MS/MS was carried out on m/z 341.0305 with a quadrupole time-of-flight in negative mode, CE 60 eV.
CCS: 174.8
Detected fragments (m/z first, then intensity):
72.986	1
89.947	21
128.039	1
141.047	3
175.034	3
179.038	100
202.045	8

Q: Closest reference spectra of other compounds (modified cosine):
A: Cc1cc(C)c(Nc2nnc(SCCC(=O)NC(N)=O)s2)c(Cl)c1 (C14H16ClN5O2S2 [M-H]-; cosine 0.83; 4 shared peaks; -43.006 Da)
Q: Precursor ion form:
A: [M-H]-
Q: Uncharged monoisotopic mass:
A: 342.0376
Q: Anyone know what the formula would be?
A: C13H15ClN4OS2
Q: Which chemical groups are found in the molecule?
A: amide; aniline nitrogen; thioether; benzene ring; aryl chloride
Q: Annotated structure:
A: Cc1cc(C)c(Nc2nnc(SCCC(N)=O)s2)c(Cl)c1
